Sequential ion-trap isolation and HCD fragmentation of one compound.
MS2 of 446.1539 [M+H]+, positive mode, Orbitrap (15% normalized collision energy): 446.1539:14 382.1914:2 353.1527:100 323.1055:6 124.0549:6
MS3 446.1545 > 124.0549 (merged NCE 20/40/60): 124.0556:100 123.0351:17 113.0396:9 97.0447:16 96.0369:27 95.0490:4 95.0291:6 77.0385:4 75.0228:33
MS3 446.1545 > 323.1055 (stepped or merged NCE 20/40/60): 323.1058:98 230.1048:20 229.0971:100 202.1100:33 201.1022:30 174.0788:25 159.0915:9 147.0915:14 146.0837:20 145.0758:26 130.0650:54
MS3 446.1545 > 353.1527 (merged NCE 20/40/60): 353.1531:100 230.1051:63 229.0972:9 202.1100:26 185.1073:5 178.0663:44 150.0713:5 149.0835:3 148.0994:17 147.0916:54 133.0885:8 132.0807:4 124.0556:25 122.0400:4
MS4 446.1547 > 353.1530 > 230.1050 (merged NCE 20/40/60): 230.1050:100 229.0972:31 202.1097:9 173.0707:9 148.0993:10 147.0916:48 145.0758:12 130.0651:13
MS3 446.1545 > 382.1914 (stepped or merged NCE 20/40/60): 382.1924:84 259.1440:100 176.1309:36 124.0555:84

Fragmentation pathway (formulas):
C22H25FN3O4S+ -(C15H18N2O4S)-> C7H7FN+
C22H25FN3O4S+ -(C7H6FN)-> C15H19N2O4S+
formula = C22H24FN3O4S
smiles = CCS(=O)(=O)N1CCCc2cc(NC(=O)C3CC(=O)N(c4ccc(F)cc4)C3)ccc21
